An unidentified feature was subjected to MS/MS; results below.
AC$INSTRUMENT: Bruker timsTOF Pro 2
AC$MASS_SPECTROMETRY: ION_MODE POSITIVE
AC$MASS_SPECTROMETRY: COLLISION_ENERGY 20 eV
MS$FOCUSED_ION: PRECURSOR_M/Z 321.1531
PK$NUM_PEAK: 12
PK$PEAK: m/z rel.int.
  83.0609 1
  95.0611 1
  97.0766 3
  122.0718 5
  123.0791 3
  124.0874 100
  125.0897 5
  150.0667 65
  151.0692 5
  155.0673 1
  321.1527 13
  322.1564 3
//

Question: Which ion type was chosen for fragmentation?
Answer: [M+H]+
Question: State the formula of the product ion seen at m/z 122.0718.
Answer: C6H8N3+
Question: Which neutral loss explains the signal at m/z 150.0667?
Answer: C9H11F2N
Question: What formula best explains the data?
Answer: C16H18F2N4O
Question: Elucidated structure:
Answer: CCC(NC(=O)NCc1ccnc(C)n1)c1cc(F)ccc1F
